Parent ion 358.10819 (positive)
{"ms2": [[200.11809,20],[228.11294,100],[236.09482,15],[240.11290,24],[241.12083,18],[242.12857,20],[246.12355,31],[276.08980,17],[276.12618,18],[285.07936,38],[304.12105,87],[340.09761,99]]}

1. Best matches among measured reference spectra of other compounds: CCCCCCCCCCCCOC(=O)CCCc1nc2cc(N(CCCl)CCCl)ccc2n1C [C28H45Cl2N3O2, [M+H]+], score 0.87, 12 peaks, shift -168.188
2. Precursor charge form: [M+H]+
3. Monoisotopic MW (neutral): 357.1011
4. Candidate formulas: C16H21Cl2N3O2 (-0.5 ppm), C12H13F6N5O (-4.2 ppm), C14H20ClN5O2S (-4.8 ppm); 48 CHNOPSFCl formulas within 5 ppm
5. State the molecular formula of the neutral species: C16H21Cl2N3O2
6. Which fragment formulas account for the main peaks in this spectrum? 340.09761 C16H20Cl2N3O+, 304.12105 C16H19ClN3O+, 228.11294 C13H14N3O+
7. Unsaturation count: 7
8. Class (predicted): Organoheterocyclic compounds / Benzimidazoles
9. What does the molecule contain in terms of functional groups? carboxylic acid; aniline nitrogen; benzene ring; imidazole
10. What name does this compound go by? Bendamustine
11. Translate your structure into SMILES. Cn1c(CCCC(=O)O)nc2cc(N(CCCl)CCCl)ccc21
12. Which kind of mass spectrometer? Orbitrap ID-X
13. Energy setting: 45% (normalized)
